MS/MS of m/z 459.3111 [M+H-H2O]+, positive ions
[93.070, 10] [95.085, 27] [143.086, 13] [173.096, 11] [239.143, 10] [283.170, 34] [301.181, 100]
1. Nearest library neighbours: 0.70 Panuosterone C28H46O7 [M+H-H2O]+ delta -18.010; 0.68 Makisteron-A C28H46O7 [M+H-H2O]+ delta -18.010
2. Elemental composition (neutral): C28H44O6
3. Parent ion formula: C28H43O5+
4. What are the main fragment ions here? 301.181 C19H25O3+; 283.170 C19H23O2+; 173.096 C12H13O+; 143.086 C11H11+; 95.085 C7H11+
5. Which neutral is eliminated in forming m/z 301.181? C9H18O2
6. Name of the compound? Ergosta-7,24(28)-dien-6-one, 2,3,14,20,22-pentahydroxy-, (2beta,3beta,5beta,22R)-
7. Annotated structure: C1(C(C)(O)C(O)CC(=C)C(C)C)CCC2(O)C3=CC(=O)C4CC(O)C(O)CC4(C)C3CCC12C
8. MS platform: Orbitrap ID-X, MSn scans merged into one pseudo-MS2
9. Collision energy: merged NCE 20/30/40/60
